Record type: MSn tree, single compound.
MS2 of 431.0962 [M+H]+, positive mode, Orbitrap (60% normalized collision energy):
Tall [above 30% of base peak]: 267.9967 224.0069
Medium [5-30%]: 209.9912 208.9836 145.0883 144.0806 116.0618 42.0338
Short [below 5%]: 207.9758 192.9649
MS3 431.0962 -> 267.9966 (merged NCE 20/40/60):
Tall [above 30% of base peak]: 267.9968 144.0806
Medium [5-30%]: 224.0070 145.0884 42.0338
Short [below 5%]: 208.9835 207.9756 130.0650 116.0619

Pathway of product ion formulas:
C21H24BrN2O3+ -(C10H13NO)-> C11H11BrNO2+
Q: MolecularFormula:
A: C21H23BrN2O3
Q: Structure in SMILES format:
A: COC(=O)N1CCc2ccc(Br)cc2C1C(=O)Nc1c(C)cc(C)cc1C
